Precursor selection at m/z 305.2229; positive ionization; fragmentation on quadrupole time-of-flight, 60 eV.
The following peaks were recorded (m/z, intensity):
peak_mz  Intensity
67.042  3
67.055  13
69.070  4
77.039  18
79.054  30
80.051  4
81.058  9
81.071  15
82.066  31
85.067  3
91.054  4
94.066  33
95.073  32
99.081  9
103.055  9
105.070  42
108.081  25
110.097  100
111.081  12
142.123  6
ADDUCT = [M+H]+
FORMULA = C18H28N2O2
NAME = 2-(4-methoxyazepan-1-yl)-N-methyl-N-[(2-methylphenyl)methyl]acetamide
SMILES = COC1CCCN(CC(=O)N(C)Cc2ccccc2C)CC1
